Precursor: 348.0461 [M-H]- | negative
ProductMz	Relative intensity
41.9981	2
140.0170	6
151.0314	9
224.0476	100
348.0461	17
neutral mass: 349.0539
candidate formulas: C17H16ClNO3S (-1.6 ppm), C11H16F4NO3PS (+2.6 ppm), C17H14Cl2FN3 (-4.3 ppm); 54 CHNOPSFCl formulas within 5 ppm
formula: C17H16ClNO3S
fragments: 224.0476 C11H11ClNO2-, 151.0314 C9H8Cl-, 140.0170 C6H6NOS-
diagnostic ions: 41.9981 = cyanate
groups: carboxylic acid; amide; benzene ring; pyrrolidine; thiophene; aryl chloride
smiles: Clc1ccc(C2CN(C(=O)Cc3ccsc3)CC2C(=O)O)cc1
name: (3S,4R)-4-(4-chlorophenyl)-1-[2-(thiophen-3-yl)acetyl]pyrrolidine-3-carboxylic acid
instrument: Orbitrap ID-X
collision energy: 20% (normalized)
